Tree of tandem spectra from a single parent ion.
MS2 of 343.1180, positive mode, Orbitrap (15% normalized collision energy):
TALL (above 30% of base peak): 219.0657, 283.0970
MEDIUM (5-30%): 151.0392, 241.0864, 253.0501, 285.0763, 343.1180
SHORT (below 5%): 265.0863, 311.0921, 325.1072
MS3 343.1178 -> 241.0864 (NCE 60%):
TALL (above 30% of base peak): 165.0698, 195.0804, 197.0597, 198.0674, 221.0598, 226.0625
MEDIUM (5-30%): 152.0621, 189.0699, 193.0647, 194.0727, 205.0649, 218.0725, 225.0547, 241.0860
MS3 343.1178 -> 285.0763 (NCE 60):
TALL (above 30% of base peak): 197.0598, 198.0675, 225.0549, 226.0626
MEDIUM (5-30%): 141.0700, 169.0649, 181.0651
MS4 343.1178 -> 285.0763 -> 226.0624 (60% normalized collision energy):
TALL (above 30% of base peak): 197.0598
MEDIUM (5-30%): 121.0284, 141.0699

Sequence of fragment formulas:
C19H19O6+ -(C4H6O3)-> C15H13O3+
C19H19O6+ -(C3H6O)-> C16H13O5+ -(C2H3O2)-> C14H10O3+
Q: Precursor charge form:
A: [M+H-H2O]+
Q: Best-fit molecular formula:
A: C19H20O7
Q: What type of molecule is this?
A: Organoheterocyclic compounds > Benzofurans
Q: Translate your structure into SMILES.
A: COC(=O)C1C(CC(C)=O)C=CC(O)C12Oc1cc(C)cc(O)c1C2=O
